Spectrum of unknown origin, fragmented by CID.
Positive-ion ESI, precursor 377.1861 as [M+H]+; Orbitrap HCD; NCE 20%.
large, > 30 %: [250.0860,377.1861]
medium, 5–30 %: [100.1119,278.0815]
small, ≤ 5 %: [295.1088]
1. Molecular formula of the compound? C23H24N2O3
2. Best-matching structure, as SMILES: O=C(NC1CCCCC1)C(Cc1ccccc1)N1C(=O)c2ccccc2C1=O
3. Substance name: N-cyclohexyl-2-(1,3-dioxo-1,3-dihydro-2H-isoindol-2-yl)-3-phenylpropanamide
